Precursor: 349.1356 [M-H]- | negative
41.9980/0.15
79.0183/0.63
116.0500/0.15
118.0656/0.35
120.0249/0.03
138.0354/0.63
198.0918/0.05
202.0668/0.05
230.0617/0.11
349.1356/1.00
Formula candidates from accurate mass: C21H19FN2O2 (-0.5 ppm), C13H23FN4O4S (+1.3 ppm), C14H24F5O2P (-1.5 ppm), C10H24F2N4O5S (-1.9 ppm); 34 CHNOPSFCl formulas within 5 ppm. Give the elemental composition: C21H19FN2O2. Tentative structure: O=C(NCC(c1ccco1)N1CCc2ccccc21)c1cccc(F)c1. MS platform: Orbitrap ID-X. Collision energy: stepped or merged NCE 20/30/60.
